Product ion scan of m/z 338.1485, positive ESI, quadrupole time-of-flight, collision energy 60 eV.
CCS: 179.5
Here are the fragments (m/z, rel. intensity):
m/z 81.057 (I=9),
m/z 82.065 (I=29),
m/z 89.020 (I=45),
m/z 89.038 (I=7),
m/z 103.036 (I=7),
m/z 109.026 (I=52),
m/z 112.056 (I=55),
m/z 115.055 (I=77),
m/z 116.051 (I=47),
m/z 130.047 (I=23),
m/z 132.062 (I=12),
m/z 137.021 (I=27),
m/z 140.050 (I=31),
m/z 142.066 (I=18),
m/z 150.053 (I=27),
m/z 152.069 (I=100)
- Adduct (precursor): [M+H]+
- Candidate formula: C17H18F3N3O
- Translate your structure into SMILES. C1(C(F)(F)F)CN(C)CC1C(=O)NC1(c2cccc(C#N)c2)CC1
